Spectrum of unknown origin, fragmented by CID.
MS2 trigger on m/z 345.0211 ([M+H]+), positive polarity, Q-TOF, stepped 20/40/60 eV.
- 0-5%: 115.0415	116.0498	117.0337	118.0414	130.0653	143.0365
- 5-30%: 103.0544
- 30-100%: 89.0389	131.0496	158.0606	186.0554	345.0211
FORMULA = C15H9ClN4O2S
SMILES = Cn1c(-c2nc(-c3ncsc3Cl)no2)cc2ccccc2c1=O
